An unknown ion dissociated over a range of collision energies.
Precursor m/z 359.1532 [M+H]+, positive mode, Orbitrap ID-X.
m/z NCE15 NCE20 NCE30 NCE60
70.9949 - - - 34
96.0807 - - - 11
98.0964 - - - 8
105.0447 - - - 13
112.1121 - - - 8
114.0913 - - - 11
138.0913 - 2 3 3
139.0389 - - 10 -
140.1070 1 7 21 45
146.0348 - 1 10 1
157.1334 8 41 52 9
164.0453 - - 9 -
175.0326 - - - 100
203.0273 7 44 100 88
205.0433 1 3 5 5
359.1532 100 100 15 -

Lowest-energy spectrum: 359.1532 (C18H23N4O2S+) on top. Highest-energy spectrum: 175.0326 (C9H7N2S+) on top.
Formula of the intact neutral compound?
C18H22N4O2S
Can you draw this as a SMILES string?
O=C(Cc1csc(-c2ccccn2)n1)NCC1CN2CCCC2CO1
